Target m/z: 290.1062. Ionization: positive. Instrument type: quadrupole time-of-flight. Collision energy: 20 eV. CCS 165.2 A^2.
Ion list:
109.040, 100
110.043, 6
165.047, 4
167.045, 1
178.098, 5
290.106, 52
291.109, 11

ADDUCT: [M+H]+
NEUTRAL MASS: 289.0982
PRECURSOR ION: C15H17ClN3O+
FORMULA: C15H16ClN3O
GROUPS: amide, benzene ring, pyrrolidine, pyrazole, aryl chloride
SMILES: Cn1cc(C(=O)N2CCCC2c2ccc(Cl)cc2)cn1
NAME: 4-[2-(4-chlorophenyl)pyrrolidine-1-carbonyl]-1-methyl-1H-pyrazole
